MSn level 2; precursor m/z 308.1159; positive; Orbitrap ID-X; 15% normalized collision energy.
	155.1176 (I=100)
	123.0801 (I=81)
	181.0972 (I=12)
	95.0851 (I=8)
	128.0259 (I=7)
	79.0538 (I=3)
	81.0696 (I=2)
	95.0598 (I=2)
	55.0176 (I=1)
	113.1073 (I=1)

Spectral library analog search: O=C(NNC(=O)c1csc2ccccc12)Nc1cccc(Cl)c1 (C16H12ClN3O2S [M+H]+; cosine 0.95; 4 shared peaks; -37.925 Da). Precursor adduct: [M+H]+. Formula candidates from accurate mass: C15H18ClN3O2 (-0.4 ppm), C10H15F2N5O4 (-1.9 ppm), C9H18F4N3O2P (+4.4 ppm), C8H15ClFN9O (+4.6 ppm); 19 CHNOPSFCl formulas within 5 ppm. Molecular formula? C15H18ClN3O2. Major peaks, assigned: 181.0972 C9H13N2O2+; 155.1176 C8H15N2O+; 123.0801 C8H11O+. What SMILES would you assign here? O=C(NNC(=O)C1C2CCCCC21)Nc1ccc(Cl)cc1. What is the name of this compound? 2-(bicyclo[4.1.0]hept-7-ylcarbonyl)-N-(4-chlorophenyl)hydrazinecarboxamide.
